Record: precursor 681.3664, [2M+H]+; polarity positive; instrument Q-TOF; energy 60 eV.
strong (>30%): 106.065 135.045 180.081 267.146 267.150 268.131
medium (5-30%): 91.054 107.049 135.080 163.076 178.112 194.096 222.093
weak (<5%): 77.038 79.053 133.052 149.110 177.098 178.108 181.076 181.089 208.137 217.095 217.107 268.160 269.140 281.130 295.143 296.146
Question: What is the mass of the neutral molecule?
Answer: 340.1787
Question: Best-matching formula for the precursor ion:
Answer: C40H49N4O6+
Question: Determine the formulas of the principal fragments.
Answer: 267.150 C17H19N2O+; 180.081 C13H10N+; 106.065 C7H8N+
Question: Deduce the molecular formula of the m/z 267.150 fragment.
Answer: C17H19N2O+
Question: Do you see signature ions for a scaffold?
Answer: 91.054 = benzyl/tropylium
Question: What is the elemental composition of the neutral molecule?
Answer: C20H24N2O3
Question: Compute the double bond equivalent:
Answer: 10
Question: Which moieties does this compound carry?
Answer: ester; amide; aniline nitrogen; benzene ring
Question: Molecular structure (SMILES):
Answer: CCOC(=O)C(Nc1ccc(CC(=O)N(C)C)cc1)c1ccccc1
